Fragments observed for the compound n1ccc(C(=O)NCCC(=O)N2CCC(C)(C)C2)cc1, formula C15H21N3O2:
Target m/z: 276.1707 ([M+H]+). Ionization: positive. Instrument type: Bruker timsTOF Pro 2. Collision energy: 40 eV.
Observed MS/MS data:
>30%: 135.0560
5-30%: 79.0426; 100.1130; 106.0293; 107.0368; 123.0558; 154.1237
<5%: 78.0347; 98.0973; 177.0666
CCS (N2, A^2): 178.0
